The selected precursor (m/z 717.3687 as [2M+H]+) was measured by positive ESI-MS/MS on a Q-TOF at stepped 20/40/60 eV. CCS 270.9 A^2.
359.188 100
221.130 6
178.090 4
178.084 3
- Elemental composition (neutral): C19H23FN4O2
- Interpreted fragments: 359.188 C19H24FN4O2+
